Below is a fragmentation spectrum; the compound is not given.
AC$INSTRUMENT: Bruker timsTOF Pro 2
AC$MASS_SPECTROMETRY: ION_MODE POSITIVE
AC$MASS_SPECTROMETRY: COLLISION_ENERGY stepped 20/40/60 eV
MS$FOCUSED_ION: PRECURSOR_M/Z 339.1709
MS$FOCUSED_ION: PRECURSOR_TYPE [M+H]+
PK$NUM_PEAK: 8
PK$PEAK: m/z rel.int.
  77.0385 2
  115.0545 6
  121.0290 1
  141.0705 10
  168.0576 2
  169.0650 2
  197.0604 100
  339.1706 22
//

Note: [M+H]+ assumed; M = 339.1709 - 1.0073 = 338.1636 Da.
Searched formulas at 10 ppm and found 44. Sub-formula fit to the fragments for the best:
C13H22N8OS -0.3 ppm, 100%
C20H22N2O3 +1.7 ppm, 100%
C15H23ClN6O +4.2 ppm, 99%
Tied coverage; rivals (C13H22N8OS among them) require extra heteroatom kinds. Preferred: C20H22N2O3, +1.7 ppm, RDBE 11.
Fragments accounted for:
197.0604 C13H9O2+, loss of C7H14N2O
141.0705 C11H9+, loss of C9H14N2O3
Here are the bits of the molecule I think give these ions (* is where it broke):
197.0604 *C(=O)c1ccccc1Oc1ccccc1
Confirmed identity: (7R,8aS)-2-(2-phenoxybenzoyl)-octahydropyrrolo[1,2-a]pyrazin-7-ol, C20H22N2O3, O=C(c1ccccc1Oc1ccccc1)N1CCN2CC(O)CC2C1
